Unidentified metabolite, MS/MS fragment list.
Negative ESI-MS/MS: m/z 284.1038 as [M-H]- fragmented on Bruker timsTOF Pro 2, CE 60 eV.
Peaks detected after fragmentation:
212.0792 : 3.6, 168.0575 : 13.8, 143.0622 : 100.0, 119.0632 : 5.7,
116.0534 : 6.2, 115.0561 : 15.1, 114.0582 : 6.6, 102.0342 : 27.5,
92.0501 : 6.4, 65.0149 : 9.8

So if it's [M-H]-, the molecule itself is 284.1038 + 1.0073 = 285.1111 Da.
We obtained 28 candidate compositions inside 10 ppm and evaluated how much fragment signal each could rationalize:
C15H15N3O3 -0.9 ppm, 98%
C12H16FN3O4 -4.9 ppm, 98%
C13H20NO4P -6.7 ppm, 90%
C14H20ClNO3 -7.3 ppm, 90%
C8H20N3O6P +7.4 ppm, 87%
Tie-break: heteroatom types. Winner C15H15N3O3 (-0.9 ppm, RDBE 10); runner-up C12H16FN3O4 needs more element kinds.
How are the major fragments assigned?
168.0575 C10H6N3-, loss of C5H8O3
143.0622 C9H7N2-, loss of C6H7NO3
114.0582 C5H8NO2-, loss of C10H6N2O
65.0149 C3HN2-, loss of C12H13NO3
Annotation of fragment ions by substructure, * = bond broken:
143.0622 *c1cc(-c2ccccc2)[nH]n1
114.0582 *N1CCC(C(=O)O)C1
65.0149 *c1cc(*)[nH]n1
Verdict: 1-(5-phenyl-1H-pyrazole-3-carbonyl)pyrrolidine-3-carboxylic acid, formula C15H15N3O3, SMILES O=C(c1cc(-c2ccccc2)[nH]n1)N1CCC(C(=O)O)C1.
